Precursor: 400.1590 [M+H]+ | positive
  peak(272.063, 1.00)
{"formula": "C20H19F2N5O2", "smiles": "O=C1CC(CNC(=O)c2cnn3c(C(F)F)cc(-c4ccccc4)nc23)CCN1", "instrument": "Bruker timsTOF Pro 2", "collision_energy": "40 eV", "ccs": "195.0"}
